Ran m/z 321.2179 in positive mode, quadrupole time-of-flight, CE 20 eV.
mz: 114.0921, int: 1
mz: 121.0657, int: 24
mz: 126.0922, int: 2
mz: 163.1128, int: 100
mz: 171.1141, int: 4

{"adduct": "[M+H]+", "candidate_formulas": "C15H29FN2O4 (-1.6 ppm), C18H28N2O3 (+2.0 ppm), C17H33ClO3 (-3.7 ppm), C16H25FN6 (-5.8 ppm), C15H32N2O3S (-8.6 ppm); 15 CHNOPSFCl formulas within 10 ppm", "formula": "C18H28N2O3", "precursor_ion": "C18H29N2O3+", "rdbe": "6", "smiles": "CCCOc1ccc(CNC(=O)C(N)C2CCOCC2)c(C)c1"}
